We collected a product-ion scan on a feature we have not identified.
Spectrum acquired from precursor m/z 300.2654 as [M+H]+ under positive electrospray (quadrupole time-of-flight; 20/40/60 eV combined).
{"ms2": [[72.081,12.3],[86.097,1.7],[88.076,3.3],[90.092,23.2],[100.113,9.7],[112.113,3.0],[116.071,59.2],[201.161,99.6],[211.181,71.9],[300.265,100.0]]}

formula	C16H33N3O2
smiles	CC(C)C(CNC(=O)N(C)C(C)CO)N1CCCCCC1
